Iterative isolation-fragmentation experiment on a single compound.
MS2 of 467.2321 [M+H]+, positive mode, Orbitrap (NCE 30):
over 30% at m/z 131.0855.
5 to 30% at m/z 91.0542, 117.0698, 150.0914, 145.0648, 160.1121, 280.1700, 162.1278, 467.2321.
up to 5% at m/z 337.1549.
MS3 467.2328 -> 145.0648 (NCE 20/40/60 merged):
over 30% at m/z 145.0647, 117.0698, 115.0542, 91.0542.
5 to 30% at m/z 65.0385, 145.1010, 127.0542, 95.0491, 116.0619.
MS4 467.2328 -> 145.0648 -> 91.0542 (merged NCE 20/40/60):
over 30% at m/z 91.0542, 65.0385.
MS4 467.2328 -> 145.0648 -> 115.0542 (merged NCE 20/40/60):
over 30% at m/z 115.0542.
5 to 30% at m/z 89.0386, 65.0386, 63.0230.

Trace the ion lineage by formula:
C30H31N2O3+ -(C20H22N2O2)-> C10H9O+ -(C3H2O)-> C7H7+
C30H31N2O3+ -(C20H22N2O2)-> C10H9O+ -(CH2O)-> C9H7+
State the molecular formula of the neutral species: C30H30N2O3
2D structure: C12C(=O)N(Cc3ccccc3)C(=O)C1C1C=CC2C2C(C(=O)N(C)C3CC(c4ccccc4)C3)C12
